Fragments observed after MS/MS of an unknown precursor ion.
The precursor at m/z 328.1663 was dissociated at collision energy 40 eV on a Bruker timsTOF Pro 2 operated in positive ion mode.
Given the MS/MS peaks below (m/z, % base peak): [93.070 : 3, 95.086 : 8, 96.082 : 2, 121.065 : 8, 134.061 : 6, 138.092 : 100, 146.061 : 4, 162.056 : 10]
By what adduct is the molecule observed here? [M+H]+
Which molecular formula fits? C18H21N3O3
Structural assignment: C12(NC(=O)C3CNC(=O)c4ccccc43)CCCCC1NC(=O)C2
